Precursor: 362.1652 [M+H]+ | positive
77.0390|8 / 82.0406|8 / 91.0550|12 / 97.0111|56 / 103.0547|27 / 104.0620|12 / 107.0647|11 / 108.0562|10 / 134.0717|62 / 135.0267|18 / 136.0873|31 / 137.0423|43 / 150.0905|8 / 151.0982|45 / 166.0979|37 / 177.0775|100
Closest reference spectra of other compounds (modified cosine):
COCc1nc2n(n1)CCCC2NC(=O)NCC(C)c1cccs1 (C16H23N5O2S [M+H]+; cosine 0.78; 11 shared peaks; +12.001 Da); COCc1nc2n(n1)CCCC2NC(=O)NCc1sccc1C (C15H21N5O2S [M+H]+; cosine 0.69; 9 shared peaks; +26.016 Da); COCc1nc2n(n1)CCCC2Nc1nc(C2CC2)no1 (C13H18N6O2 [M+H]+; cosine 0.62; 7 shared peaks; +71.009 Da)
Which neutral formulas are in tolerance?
C11H29Cl2N7S (-0.8 ppm), C17H23N5O2S (+1.9 ppm), C12H29FN3O4PS (-5.9 ppm), C17H28FNO2S2 (+9.3 ppm); 67 CHNOPSFCl formulas within 10 ppm
What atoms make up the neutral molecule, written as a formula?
C17H23N5O2S
What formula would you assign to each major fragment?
177.0775 C8H9N4O+, 134.0717 C7H8N3+, 97.0111 C5H5S+
Structure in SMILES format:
COCc1nc2n(n1)CCCC2NC(=O)N1CCCC1c1cccs1
Instrument:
Bruker timsTOF Pro 2
Energy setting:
60 eV
Collision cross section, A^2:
182.9
